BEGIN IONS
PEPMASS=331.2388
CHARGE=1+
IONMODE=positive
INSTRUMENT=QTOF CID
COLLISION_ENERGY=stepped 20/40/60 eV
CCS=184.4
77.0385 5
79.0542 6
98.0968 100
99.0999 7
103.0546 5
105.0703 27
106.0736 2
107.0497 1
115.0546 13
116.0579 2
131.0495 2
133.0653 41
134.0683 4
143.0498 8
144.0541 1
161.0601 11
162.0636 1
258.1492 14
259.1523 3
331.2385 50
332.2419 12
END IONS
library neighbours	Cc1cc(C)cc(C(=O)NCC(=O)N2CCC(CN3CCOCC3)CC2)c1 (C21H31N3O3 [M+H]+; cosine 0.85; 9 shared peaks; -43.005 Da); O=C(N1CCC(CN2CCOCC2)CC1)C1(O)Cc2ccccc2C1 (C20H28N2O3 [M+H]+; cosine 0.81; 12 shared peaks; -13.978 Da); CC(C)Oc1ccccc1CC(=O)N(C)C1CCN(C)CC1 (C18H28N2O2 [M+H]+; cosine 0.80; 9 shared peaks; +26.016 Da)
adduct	[M+H]+
formula	C20H30N2O2
fragments	258.1492 C16H20NO2+, 133.0653 C9H9O+, 115.0546 C9H7+, 105.0703 C8H9+, 98.0968 C6H12N+
diagnostic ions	77.0385 = phenyl
smiles	C(C)N(CC)CC1CCN(C(=O)C2CC2c2cccc(O)c2)CC1
name	rac-3-[(1R,2R)-2-{4-[(diethylamino)methyl]piperidine-1-carbonyl}cyclopropyl]phenol
